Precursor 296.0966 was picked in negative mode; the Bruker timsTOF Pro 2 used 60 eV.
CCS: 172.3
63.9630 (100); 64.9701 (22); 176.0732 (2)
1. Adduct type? [M-H]-
2. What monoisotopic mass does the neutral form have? 297.1035
3. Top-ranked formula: C14H19NO4S
4. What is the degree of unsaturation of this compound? 6
5. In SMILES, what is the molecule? CC1CC(C)CN(S(=O)(=O)c2cccc(C(=O)O)c2)C1
